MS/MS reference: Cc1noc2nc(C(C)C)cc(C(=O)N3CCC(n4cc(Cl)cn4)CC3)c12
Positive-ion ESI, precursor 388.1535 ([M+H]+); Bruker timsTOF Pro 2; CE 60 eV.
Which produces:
# moderate (5 to 30%)
120.0813 [C8H10N+] / 135.0644 / 161.0718 [C9H9N2O+] / 189.0657 [C10H9N2O2+] / 205.0952
# intense (over 30%)
147.0559 / 162.0798 / 190.0742
CCS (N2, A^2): 197.3
